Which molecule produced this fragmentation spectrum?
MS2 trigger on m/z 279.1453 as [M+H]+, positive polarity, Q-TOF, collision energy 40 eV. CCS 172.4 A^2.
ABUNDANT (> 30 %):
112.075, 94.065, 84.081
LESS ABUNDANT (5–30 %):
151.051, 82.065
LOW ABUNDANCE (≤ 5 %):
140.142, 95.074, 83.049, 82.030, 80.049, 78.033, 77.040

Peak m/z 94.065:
C6H8N+
Diagnostic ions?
84.081 = tetrahydropyridinium (piperidine type)
Formula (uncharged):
C13H18N4O3
Groups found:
amide, methoxy, secondary amine, pyridine, piperidine
Give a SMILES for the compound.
c1nc(OC)c(C(N)=O)cc1NC(=O)C1CCNCC1
